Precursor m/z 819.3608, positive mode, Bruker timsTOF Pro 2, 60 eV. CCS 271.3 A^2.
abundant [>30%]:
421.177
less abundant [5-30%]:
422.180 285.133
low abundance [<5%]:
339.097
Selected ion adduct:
[2M+Na]+
Molecular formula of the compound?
C20H23FN6O2
